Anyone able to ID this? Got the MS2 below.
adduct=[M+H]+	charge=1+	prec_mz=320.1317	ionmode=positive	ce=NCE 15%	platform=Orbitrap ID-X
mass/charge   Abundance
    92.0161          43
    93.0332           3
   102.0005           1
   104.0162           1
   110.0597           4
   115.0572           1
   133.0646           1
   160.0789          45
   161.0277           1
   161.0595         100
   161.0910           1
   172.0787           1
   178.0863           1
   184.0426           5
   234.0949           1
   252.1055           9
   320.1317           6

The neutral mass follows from [M+H]+ as 320.1317 - 1.0073 = 319.1244 Da.
Against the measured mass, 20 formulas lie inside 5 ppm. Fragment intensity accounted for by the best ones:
C17H21NO3S +0.7 ppm, 99%
C12H22ClN5OS +3.3 ppm, 99%
C11H22N5O2PS +3.9 ppm, 100%
Result: C17H21NO3S (+0.7 ppm, RDBE 8). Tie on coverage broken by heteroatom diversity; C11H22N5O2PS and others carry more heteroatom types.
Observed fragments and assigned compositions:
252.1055 C13H18NO2S+, loss of C4H4O
184.0426 C8H10NO2S+, loss of C9H12O
161.0595 C10H9O2+, loss of C7H13NOS
160.0789 C7H14NOS+, loss of C10H8O2
110.0597 C6H8NO+, loss of C11H14O2S
93.0332 C6H5O+, loss of C11H17NO2S
92.0161 C2H6NOS+, loss of C15H16O2
Portions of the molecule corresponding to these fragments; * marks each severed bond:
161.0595 *CC(c1ccco1)c1ccco1
160.0789 *NC(=O)CSC1CCCC1
92.0161 *NC(=O)CS*
Verdict: O=C(CSC1CCCC1)NCC(c1ccco1)c1ccco1 (formula C17H21NO3S).
